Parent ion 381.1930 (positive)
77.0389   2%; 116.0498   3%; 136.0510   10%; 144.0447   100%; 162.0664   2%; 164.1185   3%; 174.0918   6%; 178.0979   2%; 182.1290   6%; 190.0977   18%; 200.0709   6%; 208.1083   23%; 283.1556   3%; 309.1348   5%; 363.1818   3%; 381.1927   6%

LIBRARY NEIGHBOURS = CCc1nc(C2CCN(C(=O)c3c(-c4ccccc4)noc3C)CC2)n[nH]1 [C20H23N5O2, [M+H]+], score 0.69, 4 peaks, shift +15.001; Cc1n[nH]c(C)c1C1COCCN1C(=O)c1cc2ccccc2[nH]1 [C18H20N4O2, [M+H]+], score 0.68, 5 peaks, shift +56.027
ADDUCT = [M+H]+
FORMULA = C21H24N4O3
SMILES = CCc1onc(-c2ccccc2)c1C(=O)Nc1cc(C2CCCOC2)nn1C
INSTRUMENT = Bruker timsTOF Pro 2
COLLISION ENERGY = 40 eV
CCS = 197.2
